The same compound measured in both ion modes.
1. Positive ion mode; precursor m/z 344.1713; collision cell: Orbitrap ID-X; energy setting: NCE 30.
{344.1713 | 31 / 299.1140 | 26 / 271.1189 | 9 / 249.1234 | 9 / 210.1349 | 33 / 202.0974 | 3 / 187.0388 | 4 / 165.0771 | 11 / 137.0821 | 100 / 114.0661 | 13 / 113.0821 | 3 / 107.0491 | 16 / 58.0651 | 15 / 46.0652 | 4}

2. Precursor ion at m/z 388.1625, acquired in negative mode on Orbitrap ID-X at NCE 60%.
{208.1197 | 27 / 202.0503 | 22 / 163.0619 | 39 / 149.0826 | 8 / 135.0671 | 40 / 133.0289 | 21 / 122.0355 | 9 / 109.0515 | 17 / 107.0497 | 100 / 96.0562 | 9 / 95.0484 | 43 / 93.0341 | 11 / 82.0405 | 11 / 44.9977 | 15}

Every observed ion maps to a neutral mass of 343.1640 from 344.1713 as [M+H]+; 343.1643 from 388.1625 as [M+HCOO]-.
Determine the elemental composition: C17H21N5O3. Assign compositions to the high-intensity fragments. from the [M+HCOO]- precursor, 202.0503 C11H8NO3-, 163.0619 C7H7N4O-, 135.0671 C6H7N4-, 107.0497 C7H7O-, 95.0484 C4H5N3-. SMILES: Cc1nnc2n1CC(C(=O)N(C)C)N(C(=O)Cc1cccc(O)c1)C2.
